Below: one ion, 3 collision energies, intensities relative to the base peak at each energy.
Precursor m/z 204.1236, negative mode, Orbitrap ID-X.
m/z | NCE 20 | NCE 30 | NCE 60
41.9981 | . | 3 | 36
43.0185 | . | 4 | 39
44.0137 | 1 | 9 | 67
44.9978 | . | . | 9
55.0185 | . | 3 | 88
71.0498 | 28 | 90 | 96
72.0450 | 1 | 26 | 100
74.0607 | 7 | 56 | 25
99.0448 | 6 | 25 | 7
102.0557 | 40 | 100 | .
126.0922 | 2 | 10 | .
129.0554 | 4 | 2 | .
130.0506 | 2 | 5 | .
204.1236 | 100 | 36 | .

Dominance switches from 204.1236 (C9H18NO4-) to 72.0450 (C3H6NO-) across the collision energy range.
Adduct	[M-H]-
Fragments	102.0557 C4H8NO2-; 99.0448 C5H7O2-; 74.0607 C3H8NO-; 72.0450 C3H6NO-; 71.0498 C4H7O-; 55.0185 C3H3O-; 44.0137 CH2NO-; 43.0185 C2H3O-
Formula	C9H19NO4
Smiles	CC(C)(CO)C(O)C(=O)NCCCO
